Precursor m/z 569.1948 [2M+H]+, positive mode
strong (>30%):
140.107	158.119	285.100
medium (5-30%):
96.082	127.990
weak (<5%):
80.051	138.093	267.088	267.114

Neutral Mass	284.0928
Formula	C13H17ClN2O3
Smiles	O=C(O)CCC1CCCN(C(=O)c2cc(Cl)c[nH]2)C1
Instrument	Bruker timsTOF Pro 2
Collision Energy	20/40/60 eV combined
Ccs	222.1
